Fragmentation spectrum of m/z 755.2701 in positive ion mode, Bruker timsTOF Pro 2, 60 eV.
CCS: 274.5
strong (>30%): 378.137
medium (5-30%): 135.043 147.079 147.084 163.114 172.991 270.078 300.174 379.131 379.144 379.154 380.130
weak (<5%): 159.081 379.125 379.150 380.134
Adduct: [2M+H]+
Formula: C19H23NO5S
Smiles: COc1ccc(CC2CCN(C(=O)c3ccc(S(C)(=O)=O)o3)CC2)cc1
